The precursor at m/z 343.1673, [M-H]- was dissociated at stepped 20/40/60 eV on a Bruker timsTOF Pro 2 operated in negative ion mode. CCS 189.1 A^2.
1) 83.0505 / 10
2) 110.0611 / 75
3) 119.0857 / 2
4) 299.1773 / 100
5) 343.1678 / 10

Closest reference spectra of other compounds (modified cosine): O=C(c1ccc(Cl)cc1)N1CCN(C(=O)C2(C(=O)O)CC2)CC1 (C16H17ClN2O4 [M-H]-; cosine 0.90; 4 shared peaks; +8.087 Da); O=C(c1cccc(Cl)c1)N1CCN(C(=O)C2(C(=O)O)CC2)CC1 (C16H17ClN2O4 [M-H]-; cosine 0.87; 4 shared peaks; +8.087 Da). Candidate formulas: C22H23F3 (-1.8 ppm), C19H24N2O4 (+2.8 ppm), C14H25ClN6O2 (+5.3 ppm), C12H29FN4O2S2 (+8.7 ppm), C16H26ClFN4O (-9.7 ppm); 53 CHNOPSFCl formulas within 10 ppm. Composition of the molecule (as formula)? C19H24N2O4. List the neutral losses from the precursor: CO2 (carbon dioxide) to 299.1773. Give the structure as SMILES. c1ccc(C(C)(C)C(=O)N2CCN(C(=O)C3(C(=O)O)CC3)CC2)cc1.
